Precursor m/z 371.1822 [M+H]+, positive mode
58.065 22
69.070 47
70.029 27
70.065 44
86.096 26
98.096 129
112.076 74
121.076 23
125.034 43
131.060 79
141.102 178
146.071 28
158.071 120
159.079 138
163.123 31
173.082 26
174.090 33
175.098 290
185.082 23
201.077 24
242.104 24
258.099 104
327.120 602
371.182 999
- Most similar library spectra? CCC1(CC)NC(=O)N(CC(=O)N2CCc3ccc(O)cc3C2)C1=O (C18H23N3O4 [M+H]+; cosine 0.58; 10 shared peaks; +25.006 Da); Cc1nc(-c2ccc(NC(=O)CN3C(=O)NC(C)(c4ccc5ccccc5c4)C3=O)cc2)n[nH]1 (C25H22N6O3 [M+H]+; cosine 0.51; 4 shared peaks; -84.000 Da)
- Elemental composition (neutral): C18H22N6O3
- Give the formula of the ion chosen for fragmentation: C18H23N6O3+
- Annotate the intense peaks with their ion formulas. 327.120 C15H15N6O3+, 258.099 C12H12N5O2+, 175.098 C9H11N4+, 159.079 C9H9N3+, 158.071 C9H8N3+, 141.102 C7H13N2O+, 131.060 C8H7N2+, 98.096 C6H12N+
- Proper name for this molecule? 2-(4,4-diethyl-2,5-dioxoimidazolidin-1-yl)-N-{[2-(1H-imidazol-1-yl)pyridin-4-yl]methyl}acetamide
- In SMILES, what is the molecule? CCC1(CC)NC(=O)N(CC(=O)NCc2ccnc(-n3ccnc3)c2)C1=O
- Which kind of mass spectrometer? Orbitrap ID-X
- CE: merged NCE 20/60
